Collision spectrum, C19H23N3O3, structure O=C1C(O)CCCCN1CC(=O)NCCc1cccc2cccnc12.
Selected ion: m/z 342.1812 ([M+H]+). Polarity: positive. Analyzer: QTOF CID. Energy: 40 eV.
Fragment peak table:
below 5%: [96.0813 [C6H10N+]; 161.0718 [C9H9N2O+]]
5-30%: [70.0655 [C4H8N+]; 85.0650 [C5H9O+]; 170.0820 [C8H12NO3+]]
above 30% of base peak: [114.0918 [C6H12NO+]; 142.0869 [C7H12NO2+]; 156.0814 [C11H10N+]]
CCS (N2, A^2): 183.6
